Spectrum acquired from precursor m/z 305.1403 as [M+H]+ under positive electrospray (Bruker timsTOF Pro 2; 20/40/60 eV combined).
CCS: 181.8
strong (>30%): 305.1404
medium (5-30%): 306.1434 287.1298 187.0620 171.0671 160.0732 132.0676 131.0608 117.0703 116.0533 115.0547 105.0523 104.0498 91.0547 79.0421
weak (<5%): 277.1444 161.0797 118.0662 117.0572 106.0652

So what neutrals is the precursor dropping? H2O (water) to 287.1298. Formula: C18H16N4O. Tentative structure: c1cccc(C2(C(=O)Nc3cc(-c4ccncc4)n[nH]3)CC2)c1.
